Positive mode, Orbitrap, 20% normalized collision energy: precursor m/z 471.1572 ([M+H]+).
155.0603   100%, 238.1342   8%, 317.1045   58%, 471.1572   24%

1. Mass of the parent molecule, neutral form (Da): 470.1501
2. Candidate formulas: C23H21F3N6S (-0.3 ppm), C27H31ClOS2 (-1.2 ppm), C16H33ClF2N2O5S2 (+2.5 ppm), C14H29F3N4O6S2 (+4.0 ppm); 170 CHNOPSFCl formulas within 5 ppm
3. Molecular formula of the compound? C23H21F3N6S
4. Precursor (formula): C23H22F3N6S+
5. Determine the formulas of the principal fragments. 317.1045 C13H16F3N4S+, 238.1342 C15H16N3+, 155.0603 C10H7N2+
6. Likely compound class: Thienopyrimidines
7. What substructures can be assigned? tertiary amine; nitrile; benzene ring; indole; piperidine; thiophene; pyrimidine
8. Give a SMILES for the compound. C(F)(F)(F)Cc1cc2c(NC3CCN(Cc4ccc5[nH]c(C#N)cc5c4)CC3)ncnc2s1
